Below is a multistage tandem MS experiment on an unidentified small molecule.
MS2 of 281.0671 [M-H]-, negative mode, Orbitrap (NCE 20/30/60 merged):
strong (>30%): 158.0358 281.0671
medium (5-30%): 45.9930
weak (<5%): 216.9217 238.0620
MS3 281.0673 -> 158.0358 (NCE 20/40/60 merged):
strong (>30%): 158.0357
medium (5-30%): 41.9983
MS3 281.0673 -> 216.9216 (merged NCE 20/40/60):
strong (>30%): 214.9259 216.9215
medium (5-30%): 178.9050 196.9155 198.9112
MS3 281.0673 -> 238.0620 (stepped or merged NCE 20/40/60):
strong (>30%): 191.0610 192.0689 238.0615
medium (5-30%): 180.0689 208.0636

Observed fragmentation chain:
C14H9N4O3- -(C6H5NO2)-> C8H4N3O-
C14H9N4O3- -(CHNO)-> C13H8N3O2-
Anyone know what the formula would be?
C14H10N4O3
State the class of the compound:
Benzimidazoles
Molecular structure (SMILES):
O=C(Nc1nc2ccccc2[nH]1)c1cccc([N+](=O)[O-])c1
